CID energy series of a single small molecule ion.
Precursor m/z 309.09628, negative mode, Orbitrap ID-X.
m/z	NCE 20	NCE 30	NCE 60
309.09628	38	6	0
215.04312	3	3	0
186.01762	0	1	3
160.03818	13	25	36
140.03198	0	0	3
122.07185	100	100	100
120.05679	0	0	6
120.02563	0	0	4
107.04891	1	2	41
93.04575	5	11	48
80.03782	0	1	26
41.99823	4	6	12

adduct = [M-H]-
formula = C14H13F3N4O
smiles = C1CN(C(=O)Nc2ccccc2C(F)(F)F)Cc2[nH]cnc21
name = N-[2-(TRIFLUOROMETHYL)PHENYL]-1H,4H,5H,6H,7H-IMIDAZO[4,5-C]PYRIDINE-5-CARBOXAMIDE
